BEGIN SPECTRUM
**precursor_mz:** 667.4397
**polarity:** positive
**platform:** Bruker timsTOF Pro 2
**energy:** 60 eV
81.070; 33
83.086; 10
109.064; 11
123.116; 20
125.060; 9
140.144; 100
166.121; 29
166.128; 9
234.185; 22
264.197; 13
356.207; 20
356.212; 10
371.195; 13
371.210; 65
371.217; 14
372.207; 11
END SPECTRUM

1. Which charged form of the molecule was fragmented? [2M+H]+
2. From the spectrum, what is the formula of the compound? C17H27N5O2
3. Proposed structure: O=C(CC1(n2cnnn2)CCOCC1)NC1CC1C1CCCCC1
